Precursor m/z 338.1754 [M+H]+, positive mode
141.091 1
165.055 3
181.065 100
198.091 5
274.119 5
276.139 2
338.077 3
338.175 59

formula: C21H23NO3
precursor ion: C21H24NO3+
fragments: 198.091 C13H12NO+, 181.065 C13H9O+, 165.055 C9H9O3+
smiles: C1COC2CC(NC(=O)c3ccc(-c4ccccc4)cc3)CCC2O1
instrument: Orbitrap ID-X
collision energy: 20% (normalized)
